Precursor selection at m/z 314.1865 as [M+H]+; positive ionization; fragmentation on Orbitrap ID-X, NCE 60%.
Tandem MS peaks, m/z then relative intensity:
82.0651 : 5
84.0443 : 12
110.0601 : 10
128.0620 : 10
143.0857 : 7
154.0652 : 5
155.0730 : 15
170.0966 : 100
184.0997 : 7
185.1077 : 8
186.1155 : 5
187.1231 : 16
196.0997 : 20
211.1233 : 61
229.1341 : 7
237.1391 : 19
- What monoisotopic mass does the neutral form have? 313.1790
- Key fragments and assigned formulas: 237.1391 C16H17N2+; 211.1233 C14H15N2+; 196.0997 C13H12N2+; 187.1231 C12H15N2+; 170.0966 C12H12N+; 155.0730 C11H9N+; 110.0601 C6H8NO+; 84.0443 C4H6NO+
- Mass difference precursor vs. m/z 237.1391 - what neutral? C2H7NO2
- Composition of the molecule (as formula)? C18H23N3O2
- Compound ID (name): rac-2-[(3R,4S)-4-hydroxy-1-(5,7,8-trimethylisoquinolin-1-yl)pyrrolidin-3-yl]acetamide
- Canonical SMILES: Cc1cc(C)c2ccnc(N3CC(O)C(CC(N)=O)C3)c2c1C
